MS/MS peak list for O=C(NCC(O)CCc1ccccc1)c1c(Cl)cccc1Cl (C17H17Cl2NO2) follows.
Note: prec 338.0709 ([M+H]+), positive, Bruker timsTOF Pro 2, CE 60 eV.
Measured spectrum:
INTENSE (>30%) | 91.0548 / 108.9846 / 144.9612 / 172.9562
MODERATE (5-30%) | 115.0547 / 116.0621 / 129.0705 / 131.0863
FAINT (<5%) | 74.0164 / 128.0626
Ion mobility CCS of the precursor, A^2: 168.9
